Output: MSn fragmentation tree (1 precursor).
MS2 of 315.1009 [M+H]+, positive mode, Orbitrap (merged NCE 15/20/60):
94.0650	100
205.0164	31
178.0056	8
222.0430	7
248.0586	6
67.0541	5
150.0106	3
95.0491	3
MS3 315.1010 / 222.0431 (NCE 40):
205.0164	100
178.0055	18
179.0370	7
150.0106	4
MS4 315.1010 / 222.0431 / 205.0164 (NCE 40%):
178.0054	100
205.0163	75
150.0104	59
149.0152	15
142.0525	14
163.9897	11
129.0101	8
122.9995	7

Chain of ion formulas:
C16H16ClN4O+, minus C6H7N gives C10H9ClN3O+, minus H3N gives C10H6ClN2O+
- Assigned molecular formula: C16H15ClN4O
- SMILES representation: CC(NC(=O)c1cn[nH]c1-c1cccc(Cl)c1)c1ccc[nH]1
